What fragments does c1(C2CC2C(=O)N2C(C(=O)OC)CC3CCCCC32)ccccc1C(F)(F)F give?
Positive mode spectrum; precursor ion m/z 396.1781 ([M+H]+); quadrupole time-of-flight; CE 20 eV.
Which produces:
30-100%: 184.1340 / 336.1576 / 396.1792 | 5-30%: 124.1130 / 213.0527 / 364.1530 | 0-5%: 193.0465 / 376.1718
